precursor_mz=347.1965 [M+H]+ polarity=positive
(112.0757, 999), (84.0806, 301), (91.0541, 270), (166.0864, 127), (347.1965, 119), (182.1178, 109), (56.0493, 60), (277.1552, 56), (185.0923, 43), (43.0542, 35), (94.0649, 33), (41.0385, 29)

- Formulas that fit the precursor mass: C19H26N2O4 (-0.1 ppm), C9H24F2N8O4 (+1.1 ppm), C12H23F5N6 (-3.5 ppm), C14H26F4N2O3 (+3.7 ppm); 23 CHNOPSFCl formulas within 5 ppm
- What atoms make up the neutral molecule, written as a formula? C19H26N2O4
- Annotate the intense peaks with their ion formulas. 182.1178 C10H16NO2+; 166.0864 C9H12NO2+; 112.0757 C6H10NO+; 91.0541 C7H7+; 84.0806 C5H10N+
- Loss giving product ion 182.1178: C9H11NO2
- Identify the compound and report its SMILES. CC(C)C(=O)N1CCC(C(=O)N(CC(=O)O)Cc2ccccc2)CC1
- Instrument: Orbitrap ID-X
- Which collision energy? merged NCE 20/30/60
